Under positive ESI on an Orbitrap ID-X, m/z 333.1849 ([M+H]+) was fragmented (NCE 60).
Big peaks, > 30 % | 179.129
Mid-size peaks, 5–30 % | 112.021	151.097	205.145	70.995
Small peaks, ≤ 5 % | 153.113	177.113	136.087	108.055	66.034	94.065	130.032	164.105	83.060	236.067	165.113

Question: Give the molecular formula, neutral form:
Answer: C16H24N6S
Question: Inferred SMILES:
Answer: CCNc1cc(C)nc(N2CCN(Cc3csc(C)n3)CC2)n1
